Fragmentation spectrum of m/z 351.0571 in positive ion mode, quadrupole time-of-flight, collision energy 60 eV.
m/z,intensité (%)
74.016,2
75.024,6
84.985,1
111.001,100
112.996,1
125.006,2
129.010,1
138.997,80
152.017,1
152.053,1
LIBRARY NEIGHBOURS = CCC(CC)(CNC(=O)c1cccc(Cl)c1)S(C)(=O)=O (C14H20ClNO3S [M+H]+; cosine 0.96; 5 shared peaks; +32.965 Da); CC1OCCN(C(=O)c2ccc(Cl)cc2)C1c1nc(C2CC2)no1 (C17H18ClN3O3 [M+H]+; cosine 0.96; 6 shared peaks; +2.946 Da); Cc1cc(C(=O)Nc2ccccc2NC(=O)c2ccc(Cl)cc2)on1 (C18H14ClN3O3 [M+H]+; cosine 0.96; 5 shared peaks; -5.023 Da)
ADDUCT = [M+H]+
NEUTRAL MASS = 350.0492
FORMULA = C16H15ClN2O3S
SMILES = CN1CCc2c(sc(NC(=O)c3ccc(Cl)cc3)c2C(=O)O)C1
